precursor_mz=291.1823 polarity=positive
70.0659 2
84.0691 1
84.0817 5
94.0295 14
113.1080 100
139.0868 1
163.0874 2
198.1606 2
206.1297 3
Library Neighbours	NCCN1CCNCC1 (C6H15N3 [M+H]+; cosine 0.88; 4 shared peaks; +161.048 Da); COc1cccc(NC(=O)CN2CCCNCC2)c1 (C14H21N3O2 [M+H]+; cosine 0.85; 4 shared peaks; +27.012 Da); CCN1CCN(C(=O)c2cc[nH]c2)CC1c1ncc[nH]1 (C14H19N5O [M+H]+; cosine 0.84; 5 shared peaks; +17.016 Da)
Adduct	[M+H]+
Neutral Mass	290.1743
Candidate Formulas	C8H22N10S (+0.2 ppm), C15H22N4O2 (+2.6 ppm), C13H27N2O3P (-3.1 ppm), C12H26N4O2S (-9.0 ppm), C10H20F2N8 (-9.9 ppm); 12 CHNOPSFCl formulas within 10 ppm
Formula	C15H22N4O2
Precursor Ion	C15H23N4O2+
Fragments	113.1080 C6H13N2+; 94.0295 C5H4NO+; 84.0817 C5H10N+
Smiles	CC(C(=O)NC1CC1)N1CCN(C(=O)c2ccc[nH]2)CC1
Name	N-cyclopropyl-2-[4-(1H-pyrrole-2-carbonyl)piperazin-1-yl]propanamide
Instrument	Bruker timsTOF Pro 2
Collision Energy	40 eV
Ccs	175.5
